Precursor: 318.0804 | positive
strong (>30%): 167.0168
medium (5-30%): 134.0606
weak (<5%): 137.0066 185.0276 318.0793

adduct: [M+H]+
candidate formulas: C10H21Cl2N3O2S (-0.1 ppm), C8H17ClFN5O3S (+2.1 ppm), C16H15NO4S (+3.0 ppm), C16H16ClN3S (-7.0 ppm), C9H7F4N9 (-9.2 ppm); 56 CHNOPSFCl formulas within 10 ppm
formula: C16H15NO4S
fragments: 167.0168 C8H7O2S+; 137.0066 C7H5OS+; 134.0606 C8H8NO+
rdbe: 10
groups: carboxylic acid, amide, benzene ring, thiophene
smiles: O=C(O)Cc1ccccc1NC(=O)c1cc2c(s1)CCOC2
instrument: Bruker timsTOF Pro 2
collision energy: 20 eV
ccs: 173.0
